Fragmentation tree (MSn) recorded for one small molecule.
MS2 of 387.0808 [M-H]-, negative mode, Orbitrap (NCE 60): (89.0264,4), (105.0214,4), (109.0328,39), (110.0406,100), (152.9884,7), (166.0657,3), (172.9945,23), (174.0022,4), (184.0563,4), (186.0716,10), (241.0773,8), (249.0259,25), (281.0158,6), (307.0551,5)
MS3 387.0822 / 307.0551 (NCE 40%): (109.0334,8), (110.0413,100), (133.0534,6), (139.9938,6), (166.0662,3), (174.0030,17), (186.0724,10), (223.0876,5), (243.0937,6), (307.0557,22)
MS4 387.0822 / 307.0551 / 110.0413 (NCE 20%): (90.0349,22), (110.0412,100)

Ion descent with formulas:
C19H16FN2O4S-, minus C2H5FO2 gives C17H11N2O2S-
formula	C19H17FN2O4S
smiles	CN(Cc1ccco1)C(=O)c1cccc(S(=O)(=O)Nc2ccccc2F)c1
